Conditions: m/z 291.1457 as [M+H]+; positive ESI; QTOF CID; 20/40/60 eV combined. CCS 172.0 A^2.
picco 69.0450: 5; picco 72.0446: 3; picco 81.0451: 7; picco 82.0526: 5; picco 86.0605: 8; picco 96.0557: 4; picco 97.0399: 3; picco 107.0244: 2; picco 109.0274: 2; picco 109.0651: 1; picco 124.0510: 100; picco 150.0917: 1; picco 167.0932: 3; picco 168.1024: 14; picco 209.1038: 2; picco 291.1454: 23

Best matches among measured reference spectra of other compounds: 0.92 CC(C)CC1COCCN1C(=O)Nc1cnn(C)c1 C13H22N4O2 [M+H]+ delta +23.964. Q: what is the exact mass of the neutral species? 290.1379. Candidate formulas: C14H18N4O3 (+1.8 ppm), C14H26O2S2 (+3.5 ppm), C14H18F4N2 (-7.5 ppm); 18 CHNOPSFCl formulas within 10 ppm. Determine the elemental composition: C14H18N4O3. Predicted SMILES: Cc1ccc(C2COCCN2C(=O)Nc2cnn(C)c2)o1.
